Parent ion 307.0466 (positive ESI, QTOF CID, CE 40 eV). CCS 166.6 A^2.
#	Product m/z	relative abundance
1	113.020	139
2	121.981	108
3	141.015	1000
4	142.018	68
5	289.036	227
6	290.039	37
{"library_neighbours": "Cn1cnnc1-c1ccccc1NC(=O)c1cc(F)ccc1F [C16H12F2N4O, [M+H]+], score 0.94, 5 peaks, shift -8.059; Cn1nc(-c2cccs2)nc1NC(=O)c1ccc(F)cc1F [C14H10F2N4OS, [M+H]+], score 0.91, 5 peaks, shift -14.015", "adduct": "[M+H]+", "candidate_formulas": "C13H8F2N4OS (+2.1 ppm), C8H16Cl2N2O6 (+2.6 ppm), C13H11N2O5P (-4.0 ppm), C9H17Cl2FN2O2S (+7.0 ppm), C11H18Cl2F2OS (-9.9 ppm); 74 CHNOPSFCl formulas within 10 ppm", "formula": "C13H8F2N4OS", "neutral_losses": "H2O (water) to 289.036", "smiles": "N#Cc1c(NC(=O)c2cccc(F)c2F)nc2n1CCS2"}
